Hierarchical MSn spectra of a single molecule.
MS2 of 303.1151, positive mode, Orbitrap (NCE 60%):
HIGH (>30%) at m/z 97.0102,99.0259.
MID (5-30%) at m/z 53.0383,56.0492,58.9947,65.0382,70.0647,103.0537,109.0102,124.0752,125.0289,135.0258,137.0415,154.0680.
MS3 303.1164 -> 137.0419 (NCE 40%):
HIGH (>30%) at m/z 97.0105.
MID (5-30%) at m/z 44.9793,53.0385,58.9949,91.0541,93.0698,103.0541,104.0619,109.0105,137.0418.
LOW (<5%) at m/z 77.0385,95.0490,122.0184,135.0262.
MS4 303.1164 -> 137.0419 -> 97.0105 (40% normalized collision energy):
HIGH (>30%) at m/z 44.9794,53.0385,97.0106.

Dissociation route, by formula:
C16H19N2O2S+ -(C8H10N2O2)-> C8H9S+ -(C3H4)-> C5H5S+
Selected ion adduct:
[M+H]+
Which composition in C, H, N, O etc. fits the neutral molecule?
C16H18N2O2S
Assigned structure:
COc1cccc(NC(=O)NCC2(c3cccs3)CC2)c1
